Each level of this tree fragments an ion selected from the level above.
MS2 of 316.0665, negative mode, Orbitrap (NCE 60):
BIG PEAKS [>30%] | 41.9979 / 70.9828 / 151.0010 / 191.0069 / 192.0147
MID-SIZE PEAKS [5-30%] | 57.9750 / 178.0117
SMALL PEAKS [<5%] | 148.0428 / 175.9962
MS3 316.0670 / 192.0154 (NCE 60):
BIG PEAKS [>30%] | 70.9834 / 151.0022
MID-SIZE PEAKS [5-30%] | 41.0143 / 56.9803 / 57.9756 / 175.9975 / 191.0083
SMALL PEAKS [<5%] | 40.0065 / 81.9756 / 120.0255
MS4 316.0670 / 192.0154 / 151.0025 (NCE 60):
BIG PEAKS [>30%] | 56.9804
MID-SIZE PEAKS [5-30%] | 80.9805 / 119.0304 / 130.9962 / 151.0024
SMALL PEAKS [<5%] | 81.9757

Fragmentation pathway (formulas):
C14H11FN5OS-, minus C5H6N3O gives C9H5FN2S-, minus CHN2 gives C8H4FS-
Which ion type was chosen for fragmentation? [M-H]-. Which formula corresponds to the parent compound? C14H12FN5OS. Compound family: Azoles / Thiazoles. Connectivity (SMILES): CC(=NNc1nc(-c2ccc(F)cc2)cs1)c1nonc1C. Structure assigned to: N-[4-(4-Fluoro-phenyl)-3H-thiazol-2-ylidene]-N'-[1-(4-methyl-furazan-3-yl)-ethylidene]-hydrazine.
